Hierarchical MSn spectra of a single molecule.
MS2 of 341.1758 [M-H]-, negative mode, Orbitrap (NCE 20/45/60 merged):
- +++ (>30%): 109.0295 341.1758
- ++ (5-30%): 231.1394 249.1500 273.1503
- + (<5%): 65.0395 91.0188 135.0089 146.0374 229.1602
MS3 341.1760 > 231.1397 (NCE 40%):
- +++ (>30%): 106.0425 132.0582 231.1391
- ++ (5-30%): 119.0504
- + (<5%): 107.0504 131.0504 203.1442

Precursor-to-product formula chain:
C21H25O4- -(C6H6O2)-> C15H19O2-
{"formula": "C21H26O4", "class": "Organooxygen compounds", "smiles": "O=C(CCCCCCCCc1ccc(O)cc1)c1c(O)cccc1O", "name": "Malabaricone B"}
